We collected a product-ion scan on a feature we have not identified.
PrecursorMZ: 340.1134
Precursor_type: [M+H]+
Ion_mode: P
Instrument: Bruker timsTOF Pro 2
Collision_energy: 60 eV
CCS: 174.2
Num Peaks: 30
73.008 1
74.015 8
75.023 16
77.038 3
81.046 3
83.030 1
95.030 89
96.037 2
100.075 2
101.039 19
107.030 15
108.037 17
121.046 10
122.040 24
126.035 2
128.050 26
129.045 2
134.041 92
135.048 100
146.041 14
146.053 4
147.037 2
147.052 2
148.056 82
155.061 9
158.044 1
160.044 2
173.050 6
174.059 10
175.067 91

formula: C15H18FN3O3S
smiles: CCNC(=O)CCS(=O)(=O)Cc1ccn(-c2cccc(F)c2)n1
